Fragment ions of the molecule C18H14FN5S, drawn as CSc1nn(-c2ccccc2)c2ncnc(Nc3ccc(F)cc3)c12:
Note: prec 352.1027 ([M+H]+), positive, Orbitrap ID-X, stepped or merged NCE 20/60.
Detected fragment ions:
# m/e	Height
156.0553	3
183.0663	2
277.0885	14
304.0994	38
305.1070	4
309.0607	3
336.0711	22
337.0791	3
352.1023	100
